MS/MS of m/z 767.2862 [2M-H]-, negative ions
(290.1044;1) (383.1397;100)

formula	C24H20N2O3
instrument	Bruker timsTOF Pro 2
collision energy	40 eV
ccs	280.3
